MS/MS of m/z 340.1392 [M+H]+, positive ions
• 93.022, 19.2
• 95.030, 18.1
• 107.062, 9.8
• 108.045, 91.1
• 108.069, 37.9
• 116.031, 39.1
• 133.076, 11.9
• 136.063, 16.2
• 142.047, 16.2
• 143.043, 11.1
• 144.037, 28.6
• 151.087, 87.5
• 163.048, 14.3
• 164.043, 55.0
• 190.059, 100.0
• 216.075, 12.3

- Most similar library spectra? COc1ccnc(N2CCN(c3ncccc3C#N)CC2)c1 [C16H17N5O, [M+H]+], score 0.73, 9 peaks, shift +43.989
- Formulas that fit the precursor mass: C12H17F4N5O2 (+0.3 ppm), C16H21NO7 (+0.4 ppm), C15H16F3N5O (+3.6 ppm), C14H26FNO3S2 (-5.6 ppm), C9H21F4N5O2S (-9.7 ppm); 47 CHNOPSFCl formulas within 10 ppm
- Molecular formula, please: C15H16F3N5O
- Looking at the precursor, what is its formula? C15H17F3N5O+
- SMILES: c1(N2CCN(c3cc(OC)ccn3)CC2)ccc(C(F)(F)F)nn1
- Instrument: Bruker timsTOF Pro 2
- Collision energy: 60 eV
